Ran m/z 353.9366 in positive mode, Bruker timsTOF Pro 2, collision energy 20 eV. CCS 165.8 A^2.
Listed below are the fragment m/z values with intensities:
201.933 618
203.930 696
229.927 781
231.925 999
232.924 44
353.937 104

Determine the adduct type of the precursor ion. [M+H]+
What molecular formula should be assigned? C12H8BrN3OS2
Give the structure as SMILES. Brc1ccc(SCc2nc(-c3cccs3)no2)nc1
Which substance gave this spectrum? 5-bromo-2-({[3-(thiophen-2-yl)-1,2,4-oxadiazol-5-yl]methyl}sulfanyl)pyridine
